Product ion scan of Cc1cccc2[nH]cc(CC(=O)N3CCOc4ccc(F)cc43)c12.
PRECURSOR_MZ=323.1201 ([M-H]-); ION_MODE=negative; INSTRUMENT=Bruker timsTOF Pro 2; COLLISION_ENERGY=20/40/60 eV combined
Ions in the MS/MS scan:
111.025: 9% C6H4FO-, 125.029: 3% C6H4FNO-, 126.036: 10% C6H5FNO-, 136.020: 24% C7H3FNO-, 150.036: 9% C8H5FNO-, 152.052: 100% C8H7FNO-, 170.061: 3% C11H8NO-, 323.120: 59% C19H16FN2O2-
